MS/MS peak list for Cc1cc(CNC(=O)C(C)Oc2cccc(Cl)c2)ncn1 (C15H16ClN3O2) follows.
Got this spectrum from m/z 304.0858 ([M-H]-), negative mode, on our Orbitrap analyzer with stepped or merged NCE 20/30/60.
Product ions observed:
Mass|Abundance [%]|Annotation
41.998|3|CNO-
93.045|6|C5H5N2-
109.040|4|
126.995|100|C6H4ClO-
185.071|8|
196.088|3|
232.065|82|C12H11ClN3-
304.087|18|C15H15ClN3O2-
